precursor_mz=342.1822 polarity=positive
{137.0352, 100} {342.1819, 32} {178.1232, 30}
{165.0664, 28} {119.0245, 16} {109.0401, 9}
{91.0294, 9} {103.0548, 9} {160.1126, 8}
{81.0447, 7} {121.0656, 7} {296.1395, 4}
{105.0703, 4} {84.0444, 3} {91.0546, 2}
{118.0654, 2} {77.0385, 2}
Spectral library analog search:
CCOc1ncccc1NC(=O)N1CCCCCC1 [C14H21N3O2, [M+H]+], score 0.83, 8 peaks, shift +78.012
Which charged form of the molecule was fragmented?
[M+H]+
Which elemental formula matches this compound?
C19H23N3O3
Structure, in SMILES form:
CCOc1ncccc1NC(=O)N1CC(C)OC(c2ccccc2)C1
Common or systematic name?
N-(2-ethoxypyridin-3-yl)-2-methyl-6-phenylmorpholine-4-carboxamide
Instrument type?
Bruker timsTOF Pro 2
CE:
20/40/60 eV combined
CCS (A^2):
189.8
